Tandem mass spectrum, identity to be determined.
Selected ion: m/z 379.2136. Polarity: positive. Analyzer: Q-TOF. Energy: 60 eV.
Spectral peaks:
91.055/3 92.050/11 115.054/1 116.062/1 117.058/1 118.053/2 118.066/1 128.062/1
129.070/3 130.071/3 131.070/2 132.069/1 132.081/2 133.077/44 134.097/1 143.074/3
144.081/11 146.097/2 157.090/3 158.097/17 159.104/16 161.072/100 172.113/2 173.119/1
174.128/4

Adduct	[M+H]+
Precursor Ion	C22H27N4O2+
Diagnostic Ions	91.055 = benzyl/tropylium
Formula	C22H26N4O2
Smiles	O=C(Cn1c(=O)n(C)c2ccccc21)N1CCCC1c1cccc(N(C)C)c1
